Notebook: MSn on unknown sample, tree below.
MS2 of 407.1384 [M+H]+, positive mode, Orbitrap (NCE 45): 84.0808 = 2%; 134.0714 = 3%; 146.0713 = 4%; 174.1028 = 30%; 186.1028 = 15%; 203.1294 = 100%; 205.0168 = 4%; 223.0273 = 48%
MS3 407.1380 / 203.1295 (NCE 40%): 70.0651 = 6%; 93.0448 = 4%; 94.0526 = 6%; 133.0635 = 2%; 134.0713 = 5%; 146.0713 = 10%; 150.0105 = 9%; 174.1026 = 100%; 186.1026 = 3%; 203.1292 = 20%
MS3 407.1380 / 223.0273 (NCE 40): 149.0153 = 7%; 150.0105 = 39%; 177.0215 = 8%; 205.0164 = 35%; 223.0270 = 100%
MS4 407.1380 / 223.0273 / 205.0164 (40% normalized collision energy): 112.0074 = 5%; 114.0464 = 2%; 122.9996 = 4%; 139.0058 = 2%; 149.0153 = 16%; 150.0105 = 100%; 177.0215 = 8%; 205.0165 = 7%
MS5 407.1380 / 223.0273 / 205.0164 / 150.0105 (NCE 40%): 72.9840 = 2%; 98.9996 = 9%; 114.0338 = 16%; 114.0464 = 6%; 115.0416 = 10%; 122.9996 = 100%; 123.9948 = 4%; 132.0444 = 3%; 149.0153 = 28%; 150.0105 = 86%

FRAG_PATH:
C21H20ClN6O+, minus C10H5ClN2O gives C11H15N4+
Formula	C21H19ClN6O
Smiles	O=C(c1cc(-c2ccc(Cl)cc2)n[nH]1)N1CCCC(c2nnc3ccccn23)C1
